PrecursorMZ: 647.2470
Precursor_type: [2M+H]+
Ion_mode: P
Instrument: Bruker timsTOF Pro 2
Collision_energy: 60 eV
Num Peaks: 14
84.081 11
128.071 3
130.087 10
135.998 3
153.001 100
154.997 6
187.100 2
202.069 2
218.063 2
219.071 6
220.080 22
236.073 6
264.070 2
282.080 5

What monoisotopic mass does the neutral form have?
323.1191
What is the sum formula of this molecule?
C16H21NO4S
Q: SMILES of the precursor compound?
c1cc(C(=O)N2CCCCC2C(=O)O)ccc1S(=O)C(C)C
